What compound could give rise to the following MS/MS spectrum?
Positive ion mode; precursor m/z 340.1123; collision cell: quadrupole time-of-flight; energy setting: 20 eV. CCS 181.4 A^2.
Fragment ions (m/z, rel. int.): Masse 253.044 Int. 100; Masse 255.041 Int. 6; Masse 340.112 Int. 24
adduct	[M+H]+
formula	C18H17N3O2S
name	4-[1-phenyl-3-(thiophen-2-yl)-1H-pyrazole-4-carbonyl]morpholine
smiles	O=C(c1cn(-c2ccccc2)nc1-c1cccs1)N1CCOCC1
